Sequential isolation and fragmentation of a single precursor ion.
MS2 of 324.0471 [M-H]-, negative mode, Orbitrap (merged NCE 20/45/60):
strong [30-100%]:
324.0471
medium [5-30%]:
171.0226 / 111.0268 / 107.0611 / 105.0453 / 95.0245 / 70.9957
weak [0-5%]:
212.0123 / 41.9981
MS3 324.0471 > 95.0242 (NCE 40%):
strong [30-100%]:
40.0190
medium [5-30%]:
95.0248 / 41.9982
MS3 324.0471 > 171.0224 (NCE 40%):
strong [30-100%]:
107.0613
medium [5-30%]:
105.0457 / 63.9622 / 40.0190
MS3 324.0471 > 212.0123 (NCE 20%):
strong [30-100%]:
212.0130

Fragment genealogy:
C13H14N3O3S2- -(C7H7NOS)-> C6H7N2O2S-
C13H14N3O3S2- -(C6H8S)-> C7H6N3O3S-
Formula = C13H15N3O3S2
Smiles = Cc1scc(C(=O)NS(=O)(=O)c2cnc3n2CCC3)c1C
